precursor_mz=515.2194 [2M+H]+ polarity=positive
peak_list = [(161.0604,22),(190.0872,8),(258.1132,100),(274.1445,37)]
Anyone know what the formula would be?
C15H15NO3
What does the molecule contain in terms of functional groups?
amide; benzene ring; furan
Structure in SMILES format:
c1(CNC(=O)c2ccc3c(c2)C(C)CO3)ccco1
MS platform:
Bruker timsTOF Pro 2
Collision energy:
20 eV
Collision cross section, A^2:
224.4
